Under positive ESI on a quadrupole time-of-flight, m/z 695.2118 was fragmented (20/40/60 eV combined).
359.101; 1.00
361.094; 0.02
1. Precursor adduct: [2M+Na]+
2. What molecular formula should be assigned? C14H19F3N2O2S
3. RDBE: 5
